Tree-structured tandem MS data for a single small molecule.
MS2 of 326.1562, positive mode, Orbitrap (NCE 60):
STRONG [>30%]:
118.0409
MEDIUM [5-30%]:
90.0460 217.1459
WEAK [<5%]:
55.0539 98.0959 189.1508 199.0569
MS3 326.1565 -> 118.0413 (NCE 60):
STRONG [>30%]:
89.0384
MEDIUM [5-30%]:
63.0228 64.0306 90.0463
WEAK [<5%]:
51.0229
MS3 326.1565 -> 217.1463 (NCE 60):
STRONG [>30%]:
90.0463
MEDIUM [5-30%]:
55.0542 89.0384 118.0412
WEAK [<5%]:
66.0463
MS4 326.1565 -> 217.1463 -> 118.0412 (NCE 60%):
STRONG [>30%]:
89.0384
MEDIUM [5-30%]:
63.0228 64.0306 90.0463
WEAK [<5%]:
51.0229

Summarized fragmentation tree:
C20H24NOS+ -(C12H18NS)-> C8H6O+
C20H24NOS+ -(C6H5S)-> C14H19NO+ -(C6H13N)-> C8H6O+
Fragmented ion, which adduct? [M+H]+. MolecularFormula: C20H23NOS. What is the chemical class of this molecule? Benzenoids > Benzene and substituted derivatives > Benzoic acids and derivatives. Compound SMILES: O=C(c1ccc(CSc2ccccc2)cc1)N1CCCCCC1. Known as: 1-azepanyl-[4-[(phenylthio)methyl]phenyl]methanone.
